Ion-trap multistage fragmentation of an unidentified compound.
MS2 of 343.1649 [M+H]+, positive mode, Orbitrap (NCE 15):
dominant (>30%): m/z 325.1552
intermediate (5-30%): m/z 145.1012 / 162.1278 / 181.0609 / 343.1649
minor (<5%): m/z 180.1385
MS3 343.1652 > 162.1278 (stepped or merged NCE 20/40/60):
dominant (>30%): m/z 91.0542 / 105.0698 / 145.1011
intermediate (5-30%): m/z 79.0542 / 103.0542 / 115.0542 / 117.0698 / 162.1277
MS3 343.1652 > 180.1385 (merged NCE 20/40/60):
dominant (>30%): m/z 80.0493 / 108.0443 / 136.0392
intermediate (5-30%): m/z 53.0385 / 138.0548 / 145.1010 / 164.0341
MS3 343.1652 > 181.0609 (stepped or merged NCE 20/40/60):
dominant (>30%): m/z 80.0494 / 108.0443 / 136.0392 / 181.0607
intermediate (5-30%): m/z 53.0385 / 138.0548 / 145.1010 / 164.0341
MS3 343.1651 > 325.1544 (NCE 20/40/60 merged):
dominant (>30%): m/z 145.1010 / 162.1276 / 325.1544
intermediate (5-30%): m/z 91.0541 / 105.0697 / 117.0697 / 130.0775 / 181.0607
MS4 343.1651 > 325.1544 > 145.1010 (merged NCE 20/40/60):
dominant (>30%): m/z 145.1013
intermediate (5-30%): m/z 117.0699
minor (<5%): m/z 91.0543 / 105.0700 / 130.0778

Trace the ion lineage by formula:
C19H23N2O4+ -(C8H7NO4)-> C11H16N+
C19H23N2O4+ -(C8H5NO3)-> C11H18NO+
C19H23N2O4+ -(C11H14O)-> C8H9N2O3+
C19H23N2O4+ -(H2O)-> C19H21N2O3+ -(C8H8N2O3)-> C11H13+
Composition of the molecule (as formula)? C19H22N2O4. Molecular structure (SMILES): c1(CCC(C)(O)CNC(=O)Nc2ccc3c(c2)OCO3)ccccc1.
